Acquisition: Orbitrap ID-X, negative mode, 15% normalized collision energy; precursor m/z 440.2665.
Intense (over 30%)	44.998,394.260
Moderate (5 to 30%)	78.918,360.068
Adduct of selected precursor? [M+HCOO]-
Molecular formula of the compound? C23H33N5O
Give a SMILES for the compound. Cc1nc2cc(NC(=O)C(CC(C)C)n3cccc3)ccc2n1CCCN(C)C
